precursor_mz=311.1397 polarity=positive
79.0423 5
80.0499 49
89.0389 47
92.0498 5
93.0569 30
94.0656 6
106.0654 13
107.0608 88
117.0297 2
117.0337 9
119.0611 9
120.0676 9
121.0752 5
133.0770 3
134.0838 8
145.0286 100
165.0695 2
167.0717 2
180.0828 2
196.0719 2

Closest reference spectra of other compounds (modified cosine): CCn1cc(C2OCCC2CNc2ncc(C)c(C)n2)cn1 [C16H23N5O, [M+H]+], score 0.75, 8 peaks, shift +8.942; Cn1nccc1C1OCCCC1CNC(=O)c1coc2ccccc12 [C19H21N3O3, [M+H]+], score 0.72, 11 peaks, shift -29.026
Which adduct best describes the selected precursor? [M+H]+
Proposed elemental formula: C18H18N2O3
Elemental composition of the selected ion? C18H19N2O3+
Peak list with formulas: 145.0286 C9H5O2+, 107.0608 C6H7N2+, 80.0499 C5H6N+
Does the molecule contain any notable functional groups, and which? amide; alcohol; benzene ring; pyridine; furan
Q: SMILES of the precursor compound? c1cnccc1CN(CCCO)C(=O)c1coc2ccccc12
Any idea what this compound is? N-(3-hydroxypropyl)-N-[(pyridin-4-yl)methyl]-1-benzofuran-3-carboxamide
Instrument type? Bruker timsTOF Pro 2
Energy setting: 60 eV
Collision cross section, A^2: 179.4
